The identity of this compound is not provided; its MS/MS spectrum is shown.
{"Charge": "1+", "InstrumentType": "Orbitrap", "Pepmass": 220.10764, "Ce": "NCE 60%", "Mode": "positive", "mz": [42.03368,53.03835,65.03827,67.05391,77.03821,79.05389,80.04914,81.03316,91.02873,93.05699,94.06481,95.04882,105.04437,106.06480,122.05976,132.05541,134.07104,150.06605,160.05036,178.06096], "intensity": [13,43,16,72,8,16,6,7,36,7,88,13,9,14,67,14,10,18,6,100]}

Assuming [M+H]+, what neutral mass results? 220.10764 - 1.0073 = 219.1004 Da.
Considering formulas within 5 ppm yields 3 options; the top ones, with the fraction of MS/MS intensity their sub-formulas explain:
C11H13N3O2 -1.9 ppm, 100%
C6H14ClN7 +2.0 ppm, 50%
C6H13F4N3O +4.1 ppm, 1%
Second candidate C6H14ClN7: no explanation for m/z 132.05541. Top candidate C11H13N3O2: C7H6N3+.
Result: C11H13N3O2 explains the most MS/MS signal at -1.9 ppm, RDBE 7.
Which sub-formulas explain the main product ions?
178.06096 C8H8N3O2+, loss of propene (C3H6)
160.05036 C8H6N3O+, loss of C3H8O
150.06605 C7H8N3O+, loss of C4H6O
134.07104 C7H8N3+, loss of C4H6O2
132.05541 C7H6N3+, loss of C4H8O2
Give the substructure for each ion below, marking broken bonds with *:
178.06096 *n1ncc2c(C(=O)O)cc(C)nc21
160.05036 *C(=O)c1cc(C)nc2c1cnn2*
134.07104 *c1cc(C)nc2c1cnn2*
132.05541 *c1cc(C)nc2c1cnn2*
Answer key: 1-Isopropyl-6-methyl-1H-pyrazolo[3,4-b]pyridine-4-carboxylic acid (C11H13N3O2); SMILES Cc1cc(C(=O)O)c2cnn(C(C)C)c2n1
